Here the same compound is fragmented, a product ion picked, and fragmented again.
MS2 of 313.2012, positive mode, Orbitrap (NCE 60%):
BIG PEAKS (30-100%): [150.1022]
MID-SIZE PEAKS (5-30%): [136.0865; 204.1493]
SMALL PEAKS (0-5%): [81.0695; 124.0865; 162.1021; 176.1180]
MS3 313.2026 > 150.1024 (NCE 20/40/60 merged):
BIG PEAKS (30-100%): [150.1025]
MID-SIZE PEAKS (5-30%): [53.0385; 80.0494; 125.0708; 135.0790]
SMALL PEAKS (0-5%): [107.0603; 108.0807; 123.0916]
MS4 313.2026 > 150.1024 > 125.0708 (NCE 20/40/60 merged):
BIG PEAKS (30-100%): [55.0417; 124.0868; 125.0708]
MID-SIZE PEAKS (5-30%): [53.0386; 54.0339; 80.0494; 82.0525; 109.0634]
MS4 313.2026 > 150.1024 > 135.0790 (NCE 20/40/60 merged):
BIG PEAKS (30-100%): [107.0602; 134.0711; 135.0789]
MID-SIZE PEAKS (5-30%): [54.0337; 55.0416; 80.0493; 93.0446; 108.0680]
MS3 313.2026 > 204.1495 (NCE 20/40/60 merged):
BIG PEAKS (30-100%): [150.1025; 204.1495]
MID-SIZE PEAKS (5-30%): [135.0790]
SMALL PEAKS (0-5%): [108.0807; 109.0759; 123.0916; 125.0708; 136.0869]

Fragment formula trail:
C18H25N4O+ -(C10H13NO)-> C8H12N3+ -(CH3)-> C7H9N3+
C18H25N4O+ -(C6H7NO)-> C12H18N3+
Adduct: [M+H]+
Formula: C18H24N4O
Smiles: CCc1cnc(N2CCCC(COc3ccnc(C)c3)C2)nc1
